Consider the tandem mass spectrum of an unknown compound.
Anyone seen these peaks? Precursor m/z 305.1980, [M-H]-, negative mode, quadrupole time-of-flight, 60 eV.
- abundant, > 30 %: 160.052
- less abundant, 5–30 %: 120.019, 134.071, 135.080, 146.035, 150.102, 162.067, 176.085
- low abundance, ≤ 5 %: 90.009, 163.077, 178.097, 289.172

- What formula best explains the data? C16H26N4O2
- SMILES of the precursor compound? CCOC1CCN(C(=O)Nc2cnc(C(C)(C)C)nc2)CC1
- Name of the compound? N-(2-tert-butylpyrimidin-5-yl)-4-ethoxypiperidine-1-carboxamide
